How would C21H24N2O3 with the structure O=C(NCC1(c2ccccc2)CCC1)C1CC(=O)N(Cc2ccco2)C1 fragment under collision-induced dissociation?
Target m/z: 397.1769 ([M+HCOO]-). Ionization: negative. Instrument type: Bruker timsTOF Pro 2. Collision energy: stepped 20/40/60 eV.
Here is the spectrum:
351.171: 100
242.118: 61
352.180: 6
82.030: 5
214.087: 3
